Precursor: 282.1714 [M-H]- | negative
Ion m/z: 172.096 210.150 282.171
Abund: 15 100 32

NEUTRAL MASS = 283.1784
FORMULA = C15H25NO4
SMILES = O=C(O)CCN(C(=O)C1CCCCC1)C1CCOCC1
INSTRUMENT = Bruker timsTOF Pro 2
COLLISION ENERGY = 20 eV
CCS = 182.4
